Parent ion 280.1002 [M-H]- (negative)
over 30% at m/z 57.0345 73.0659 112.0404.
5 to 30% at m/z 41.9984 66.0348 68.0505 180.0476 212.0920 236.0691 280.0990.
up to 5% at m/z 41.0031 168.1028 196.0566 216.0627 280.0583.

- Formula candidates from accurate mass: C11H17F2NO5 (0.0 ppm), C12H21F2NS2 (-3.1 ppm), C11H21Cl2N3O (+4.7 ppm); 11 CHNOPSFCl formulas within 5 ppm
- Give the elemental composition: C11H17F2NO5
- Which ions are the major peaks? 212.0920 C10H14NO4-; 180.0476 C6H8F2NO3-; 112.0404 C5H6NO2-; 73.0659 C4H9O-; 68.0505 C4H6N-; 66.0348 C4H4N-; 57.0345 C3H5O-; 41.9984 CNO-
- SMILES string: CC(C)(C)OC(=O)N1CC(OC(F)F)CC1C(=O)O
- Instrument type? Orbitrap ID-X, MSn scans merged into one pseudo-MS2
- CE: NCE 20/30/40/60 merged
